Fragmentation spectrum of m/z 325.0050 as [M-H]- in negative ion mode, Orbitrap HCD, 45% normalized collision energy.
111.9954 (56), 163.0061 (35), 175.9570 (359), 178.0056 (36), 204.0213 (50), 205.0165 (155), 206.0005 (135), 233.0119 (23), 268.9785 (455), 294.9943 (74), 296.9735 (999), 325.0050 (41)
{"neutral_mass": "326.0128", "candidate_formulas": "C8H12Cl2N6O2S (+1.0 ppm), C13H11ClN2O4S (-1.6 ppm), C13H8ClF5O2 (-3.1 ppm), C10H11FO9S (+4.6 ppm); 58 CHNOPSFCl formulas within 5 ppm", "formula": "C13H11ClN2O4S", "fragments": "296.9735 C11H6ClN2O4S-, 294.9943 C12H8ClN2O3S-, 268.9785 C10H6ClN2O3S-, 175.9570 C5H3ClNO2S-, 111.9954 C5H3ClN-", "name": "6-chloro-N-(2,3-dihydro-1,4-benzodioxin-6-yl)-3-pyridinesulfonamide", "smiles": "c1cc(NS(=O)(=O)c2ccc(Cl)nc2)cc2c1OCCO2"}
